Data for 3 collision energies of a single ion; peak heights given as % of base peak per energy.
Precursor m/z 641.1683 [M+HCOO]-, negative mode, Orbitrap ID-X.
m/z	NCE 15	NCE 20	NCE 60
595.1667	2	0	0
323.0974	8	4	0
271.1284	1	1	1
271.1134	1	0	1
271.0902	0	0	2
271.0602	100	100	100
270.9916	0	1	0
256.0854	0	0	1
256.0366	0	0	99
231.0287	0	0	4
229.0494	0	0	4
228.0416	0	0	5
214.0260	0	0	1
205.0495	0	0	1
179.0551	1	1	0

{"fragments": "271.0602 C15H11O5-; 256.0366 C14H8O5-", "formula": "C27H32O15", "class": "Organoheterocyclic compounds / Naphthopyrans", "np_class": "Polyketides / Xanthones / Methyl xanthones", "name": "Isorubrofusarin-6-O-|A-gentiobioside", "smiles": "COc1cc(OC2OC(COC3OC(CO)C(O)C(O)C3O)C(O)C(O)C2O)c2c(c1)cc(O)c1c(=O)cc(C)oc12", "main_family": "Fabaceae"}
